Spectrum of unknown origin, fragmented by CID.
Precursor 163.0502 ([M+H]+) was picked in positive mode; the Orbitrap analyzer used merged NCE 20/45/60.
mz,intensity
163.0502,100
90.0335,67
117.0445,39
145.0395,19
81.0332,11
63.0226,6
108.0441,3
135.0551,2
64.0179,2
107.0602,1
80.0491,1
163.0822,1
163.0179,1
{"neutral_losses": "H2O (water) to 145.0395, CH2O2 (formic acid (or H2O + CO)) to 117.0445", "formula": "C8H6N2O2", "smiles": "c1(C(=O)O)cccc2cn[nH]c12", "name": "1H-Indazole-7-carboxylic acid"}
